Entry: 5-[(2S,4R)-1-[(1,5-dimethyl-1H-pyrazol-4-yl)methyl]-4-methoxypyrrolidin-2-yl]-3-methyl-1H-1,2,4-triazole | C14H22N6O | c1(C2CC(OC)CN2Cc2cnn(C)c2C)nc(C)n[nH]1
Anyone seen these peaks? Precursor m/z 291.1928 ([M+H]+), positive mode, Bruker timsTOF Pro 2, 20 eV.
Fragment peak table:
109.0766 <1.00> "C6H9N2+"
149.0829 <0.04> "C7H9N4+"
181.1094 <0.20> "C8H13N4O+"
195.1251 <0.08> "C9H15N4O+"
291.1939 <0.07> "C14H23N6O+"
Collision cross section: 167.3
